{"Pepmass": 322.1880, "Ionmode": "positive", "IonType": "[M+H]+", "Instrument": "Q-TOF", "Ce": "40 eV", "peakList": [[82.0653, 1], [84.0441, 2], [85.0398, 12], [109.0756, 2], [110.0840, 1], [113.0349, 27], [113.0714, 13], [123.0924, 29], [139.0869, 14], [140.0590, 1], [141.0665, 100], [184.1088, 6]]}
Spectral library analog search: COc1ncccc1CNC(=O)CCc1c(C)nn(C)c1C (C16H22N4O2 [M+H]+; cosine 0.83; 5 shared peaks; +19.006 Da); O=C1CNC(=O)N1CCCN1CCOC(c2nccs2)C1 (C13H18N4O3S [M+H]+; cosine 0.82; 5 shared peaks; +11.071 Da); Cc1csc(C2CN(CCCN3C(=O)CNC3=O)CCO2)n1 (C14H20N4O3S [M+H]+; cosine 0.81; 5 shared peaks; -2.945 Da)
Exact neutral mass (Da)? 321.1801
Formulas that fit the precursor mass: C15H23N5O3 (+2.0 ppm), C15H31NO2S2 (+3.4 ppm), C10H24ClN9O (+4.6 ppm); 16 CHNOPSFCl formulas within 10 ppm
Empirical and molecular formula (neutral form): C15H23N5O3
Translate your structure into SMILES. N1(CCCN2C(=O)CNC2=O)CCOCC1c1c(C)n[nH]c1C
Name: 3-{3-[3-(3,5-dimethyl-1H-pyrazol-4-yl)morpholin-4-yl]propyl}imidazolidine-2,4-dione
